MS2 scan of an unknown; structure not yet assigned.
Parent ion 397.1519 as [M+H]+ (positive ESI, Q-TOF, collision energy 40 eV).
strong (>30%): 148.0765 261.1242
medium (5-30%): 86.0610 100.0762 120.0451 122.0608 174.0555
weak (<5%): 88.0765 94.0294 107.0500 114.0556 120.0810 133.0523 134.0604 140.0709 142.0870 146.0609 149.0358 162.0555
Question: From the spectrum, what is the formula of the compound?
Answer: C20H20N4O5
Question: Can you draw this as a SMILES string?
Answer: O=C(C1CN(Cc2nc(-c3ccco3)no2)c2ccccc2O1)N1CCOCC1
